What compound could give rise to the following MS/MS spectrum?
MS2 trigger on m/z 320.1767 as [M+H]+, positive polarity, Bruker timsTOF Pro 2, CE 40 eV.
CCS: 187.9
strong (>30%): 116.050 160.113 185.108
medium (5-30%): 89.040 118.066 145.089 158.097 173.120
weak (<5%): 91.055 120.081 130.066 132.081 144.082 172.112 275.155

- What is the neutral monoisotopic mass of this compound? 319.1685
- Annotate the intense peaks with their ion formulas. 185.108 C12H13N2+; 160.113 C11H14N+; 116.050 C8H6N+
- How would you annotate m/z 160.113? C11H14N+
- From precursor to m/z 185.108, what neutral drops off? C8H9NO
- Identify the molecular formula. C20H21N3O
- Candidate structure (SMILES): Cc1ccc(N2CCCC(NCc3cccc(C#N)c3)C2=O)cc1
